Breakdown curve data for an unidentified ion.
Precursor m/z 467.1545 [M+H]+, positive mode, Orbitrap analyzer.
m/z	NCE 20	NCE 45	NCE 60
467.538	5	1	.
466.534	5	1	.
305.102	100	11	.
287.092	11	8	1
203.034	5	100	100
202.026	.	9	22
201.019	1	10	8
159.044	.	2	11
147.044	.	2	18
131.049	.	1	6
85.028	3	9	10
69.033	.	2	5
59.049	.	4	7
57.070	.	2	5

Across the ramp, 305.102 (C16H17O6+) is the base peak at the low end and 203.034 (C11H7O4+) at the high end.
Formula: C22H26O11
Smiles: CC(C)(OC1OC(CO)C(O)C(O)C1O)C(O)COc1c2ccoc2cc2oc(=O)ccc12
